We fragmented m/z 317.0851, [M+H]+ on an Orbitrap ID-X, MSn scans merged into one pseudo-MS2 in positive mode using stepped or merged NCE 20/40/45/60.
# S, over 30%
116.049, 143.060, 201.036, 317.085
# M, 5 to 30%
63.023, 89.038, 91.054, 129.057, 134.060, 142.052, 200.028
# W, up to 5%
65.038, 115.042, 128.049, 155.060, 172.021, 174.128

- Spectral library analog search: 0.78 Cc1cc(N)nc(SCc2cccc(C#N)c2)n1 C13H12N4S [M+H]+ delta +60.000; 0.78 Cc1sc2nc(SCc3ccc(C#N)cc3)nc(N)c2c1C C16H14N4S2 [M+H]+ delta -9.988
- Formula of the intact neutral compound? C18H12N4S
- Label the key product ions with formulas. 201.036 C10H7N3S+; 200.028 C10H6N3S+; 116.049 C8H6N+; 91.054 C7H7+; 89.038 C7H5+
- Annotation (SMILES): N#Cc1ccccc1CSc1nnc2ccc3ccccc3n12
